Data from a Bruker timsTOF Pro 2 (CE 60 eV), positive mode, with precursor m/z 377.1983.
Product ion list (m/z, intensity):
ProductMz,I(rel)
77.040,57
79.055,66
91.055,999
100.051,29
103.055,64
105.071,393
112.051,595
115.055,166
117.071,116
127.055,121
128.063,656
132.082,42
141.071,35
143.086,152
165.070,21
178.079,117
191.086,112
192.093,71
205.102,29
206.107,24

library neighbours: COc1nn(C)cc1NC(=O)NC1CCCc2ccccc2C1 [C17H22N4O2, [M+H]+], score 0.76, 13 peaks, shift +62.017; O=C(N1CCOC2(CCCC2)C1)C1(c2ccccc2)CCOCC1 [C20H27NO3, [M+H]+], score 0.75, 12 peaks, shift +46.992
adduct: [M+H]+
formula: C22H24N4O2
smiles: CC1C(c2ccccc2)c2ccccc2CCN1C(=O)Cn1ncn(C)c1=O
